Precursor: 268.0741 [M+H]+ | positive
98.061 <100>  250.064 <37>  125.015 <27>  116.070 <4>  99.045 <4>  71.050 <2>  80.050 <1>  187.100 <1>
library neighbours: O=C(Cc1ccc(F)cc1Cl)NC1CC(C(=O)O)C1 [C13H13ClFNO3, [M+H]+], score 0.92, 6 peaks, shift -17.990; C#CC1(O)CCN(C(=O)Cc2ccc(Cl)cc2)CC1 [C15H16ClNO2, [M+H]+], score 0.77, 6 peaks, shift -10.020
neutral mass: 267.0662
formula: C13H14ClNO3
precursor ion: C13H15ClNO3+
fragments: 250.064 C13H13ClNO2+, 125.015 C7H6Cl+, 116.070 C5H10NO2+, 99.045 C5H7O2+, 98.061 C5H8NO+
name: (1s,3s)-3-[2-(3-chlorophenyl)acetamido]cyclobutane-1-carboxylic acid
smiles: O=C(Cc1cccc(Cl)c1)NC1CC(C(=O)O)C1
instrument: Bruker timsTOF Pro 2
collision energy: 20 eV
ccs: 163.0
